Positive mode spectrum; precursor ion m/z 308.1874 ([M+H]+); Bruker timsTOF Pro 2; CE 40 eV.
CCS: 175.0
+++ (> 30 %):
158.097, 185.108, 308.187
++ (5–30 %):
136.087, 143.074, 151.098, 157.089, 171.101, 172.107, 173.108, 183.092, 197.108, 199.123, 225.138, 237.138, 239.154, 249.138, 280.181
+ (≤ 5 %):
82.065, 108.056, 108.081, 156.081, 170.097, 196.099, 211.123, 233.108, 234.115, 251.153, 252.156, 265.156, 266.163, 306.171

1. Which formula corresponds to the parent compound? C18H21N5
2. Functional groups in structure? aniline nitrogen, benzene ring, pyridine, piperidine
3. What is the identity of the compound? 2,3-dimethyl-4-[4-(4H-1,2,4-triazol-3-yl)piperidin-1-yl]quinoline
4. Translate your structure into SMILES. Cc1nc2ccccc2c(N2CCC(c3nnc[nH]3)CC2)c1C
